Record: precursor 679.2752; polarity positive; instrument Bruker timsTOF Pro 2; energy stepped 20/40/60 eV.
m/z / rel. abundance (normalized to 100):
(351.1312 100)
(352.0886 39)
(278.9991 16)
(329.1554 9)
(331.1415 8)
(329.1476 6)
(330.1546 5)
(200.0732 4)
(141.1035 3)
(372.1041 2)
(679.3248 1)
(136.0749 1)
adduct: [2M+Na]+
formula: C18H20N2O4
fragments: 351.1312 C18H20N2NaO4+
smiles: CC1(C(=O)O)CCN(C(=O)CCc2ncc(-c3ccccc3)o2)C1
name: 3-methyl-1-[3-(5-phenyl-1,3-oxazol-2-yl)propanoyl]pyrrolidine-3-carboxylic acid
